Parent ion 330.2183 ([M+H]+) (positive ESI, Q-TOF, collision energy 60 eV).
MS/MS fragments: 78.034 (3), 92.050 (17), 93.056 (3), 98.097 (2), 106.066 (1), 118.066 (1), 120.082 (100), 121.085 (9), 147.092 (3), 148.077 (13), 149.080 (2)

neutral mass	329.2103
formula	C19H27N3O2
smiles	n1ccccc1CCCC(=O)NC1(C(=O)NCC=C)CCCCC1
